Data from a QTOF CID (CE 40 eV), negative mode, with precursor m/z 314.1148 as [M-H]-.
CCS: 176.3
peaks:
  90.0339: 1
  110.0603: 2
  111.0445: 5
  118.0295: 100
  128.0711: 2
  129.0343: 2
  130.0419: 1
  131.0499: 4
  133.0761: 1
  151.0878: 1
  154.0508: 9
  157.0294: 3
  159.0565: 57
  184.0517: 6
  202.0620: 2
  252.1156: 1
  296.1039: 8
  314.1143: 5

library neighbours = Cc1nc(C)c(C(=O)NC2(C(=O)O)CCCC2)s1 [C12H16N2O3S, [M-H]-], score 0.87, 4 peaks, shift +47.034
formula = C16H17N3O4
fragments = 296.1039 C16H14N3O3-, 184.0517 C10H6N3O-, 159.0565 C9H7N2O-, 154.0508 C7H8NO3-, 118.0295 C7H4NO-, 111.0445 C6H7O2-
smiles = C1(NC(=O)c2cc(-c3ccccc3O)[nH]n2)CCC(C(=O)O)C1
